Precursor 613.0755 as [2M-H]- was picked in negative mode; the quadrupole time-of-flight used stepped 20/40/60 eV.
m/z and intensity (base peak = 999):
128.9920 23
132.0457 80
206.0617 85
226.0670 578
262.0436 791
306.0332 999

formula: C15H11ClFNO3
groups: carboxylic acid; amide; benzene ring; aryl fluoride; aryl chloride
smiles: c1cc(F)cc(Cl)c1C(=O)Nc1cccc(CC(=O)O)c1
